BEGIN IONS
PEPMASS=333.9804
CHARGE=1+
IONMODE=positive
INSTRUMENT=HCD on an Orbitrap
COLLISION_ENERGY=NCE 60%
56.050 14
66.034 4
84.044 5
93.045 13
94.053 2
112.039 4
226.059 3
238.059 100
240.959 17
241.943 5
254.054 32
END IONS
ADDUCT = [M+H]+
FORMULA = C11H7BrF3N3O
SMILES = Oc1cccnc1Nc1ncc(C(F)(F)F)cc1Br
